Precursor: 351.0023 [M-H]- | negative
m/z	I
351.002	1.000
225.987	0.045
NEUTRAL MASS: 352.0107
FORMULA: C15H13ClN2O2S2
SMILES: Cc1ccc2c(c1)NC(SCc1ccccc1Cl)=NS2(=O)=O
INSTRUMENT: Orbitrap ID-X
COLLISION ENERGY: NCE 20%
